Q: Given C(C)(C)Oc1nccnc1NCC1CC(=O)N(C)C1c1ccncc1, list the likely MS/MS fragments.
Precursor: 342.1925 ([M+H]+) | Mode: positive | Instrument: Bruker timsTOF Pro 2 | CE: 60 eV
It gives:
above 30% of base peak at m/z 80.0504 [C5H6N+], 105.0454 [C6H5N2+], 120.0761, 124.0511 [C5H6N3O+], 130.0657 [C9H8N+].
5-30% at m/z 97.0405 [C4H5N2O+], 103.0548 [C8H7+], 117.0581 [C8H7N+], 118.0654 [C8H8N+], 132.0756, 145.0772 [C9H9N2+], 161.1081 [C10H13N2+].
Ion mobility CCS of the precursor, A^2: 187.5
